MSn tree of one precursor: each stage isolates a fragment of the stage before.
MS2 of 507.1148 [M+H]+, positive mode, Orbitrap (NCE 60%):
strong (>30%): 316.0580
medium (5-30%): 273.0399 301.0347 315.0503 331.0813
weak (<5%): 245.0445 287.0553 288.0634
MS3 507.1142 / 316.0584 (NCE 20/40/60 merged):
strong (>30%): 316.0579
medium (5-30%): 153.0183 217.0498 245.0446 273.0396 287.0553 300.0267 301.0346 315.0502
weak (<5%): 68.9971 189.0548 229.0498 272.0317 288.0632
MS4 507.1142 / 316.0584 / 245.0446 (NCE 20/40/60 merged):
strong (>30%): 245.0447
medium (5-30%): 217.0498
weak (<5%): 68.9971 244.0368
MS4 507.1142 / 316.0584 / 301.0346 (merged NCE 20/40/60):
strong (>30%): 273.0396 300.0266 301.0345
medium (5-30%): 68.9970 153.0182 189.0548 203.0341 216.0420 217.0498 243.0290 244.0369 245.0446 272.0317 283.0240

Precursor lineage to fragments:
C23H23O13+, minus C7H11O6 gives C16H12O7+, minus C3H3O2 gives C13H9O5+
C23H23O13+, minus C7H11O6 gives C16H12O7+, minus CH3 gives C15H9O7+
formula	C23H22O13
class	Flavonoids / Flavonoid glycosides
smiles	COc1cc(-c2oc3cc(OC4OC(C(=O)O)C(O)C(O)C4O)cc(O)c3c(=O)c2OC)ccc1O
